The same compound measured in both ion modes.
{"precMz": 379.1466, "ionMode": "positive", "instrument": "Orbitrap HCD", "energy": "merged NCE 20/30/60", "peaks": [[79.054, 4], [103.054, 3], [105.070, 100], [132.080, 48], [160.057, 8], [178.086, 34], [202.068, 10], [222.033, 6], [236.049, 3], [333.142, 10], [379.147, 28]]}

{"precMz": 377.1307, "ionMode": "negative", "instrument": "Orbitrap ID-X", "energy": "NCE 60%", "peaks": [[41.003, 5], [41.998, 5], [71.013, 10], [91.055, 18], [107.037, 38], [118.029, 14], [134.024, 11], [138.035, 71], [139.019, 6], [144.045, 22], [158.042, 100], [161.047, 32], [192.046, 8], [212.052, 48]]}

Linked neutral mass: 378.1393 from 379.1466 as [M+H]+; 378.1380 from 377.1307 as [M-H]-
MolecularFormula:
C19H20F2N2O4
Fragment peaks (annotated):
from the [M-H]- precursor, 161.047 C9H7NO2-; 144.045 C9H6NO-; 118.029 C7H4NO-; 107.037 C6H5NO-; 91.055 C7H7-
Translate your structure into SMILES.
O=C(CC(NCCc1ccccc1)C(=O)O)Nc1ccc(OC(F)F)cc1
